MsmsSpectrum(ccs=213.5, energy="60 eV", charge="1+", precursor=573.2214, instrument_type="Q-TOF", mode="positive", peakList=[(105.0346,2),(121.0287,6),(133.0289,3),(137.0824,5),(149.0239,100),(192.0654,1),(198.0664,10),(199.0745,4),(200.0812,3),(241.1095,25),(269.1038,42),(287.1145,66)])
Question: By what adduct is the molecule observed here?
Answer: [2M+H]+
Question: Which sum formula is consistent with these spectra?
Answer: C14H14N4O3
Question: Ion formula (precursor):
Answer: C28H29N8O6+
Question: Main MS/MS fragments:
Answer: 287.1145 C14H15N4O3+; 269.1038 C14H13N4O2+; 241.1095 C13H13N4O+; 198.0664 C11H8N3O+; 149.0239 C8H5O3+
Question: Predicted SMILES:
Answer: c1(C(=O)N2CCn3c(C)nnc3C2)cccc(C(=O)O)c1
